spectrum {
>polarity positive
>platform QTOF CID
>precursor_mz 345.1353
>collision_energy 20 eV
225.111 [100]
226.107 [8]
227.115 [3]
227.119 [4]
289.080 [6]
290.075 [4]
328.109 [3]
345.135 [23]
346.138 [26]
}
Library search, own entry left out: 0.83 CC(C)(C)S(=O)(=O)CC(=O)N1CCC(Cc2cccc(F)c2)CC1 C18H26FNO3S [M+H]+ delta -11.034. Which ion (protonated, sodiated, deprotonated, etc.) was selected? [M+Na]+. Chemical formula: C15H22N4O2S. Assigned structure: CN(CCn1cccn1)c1ccc(S(=O)(=O)C(C)(C)C)nc1.
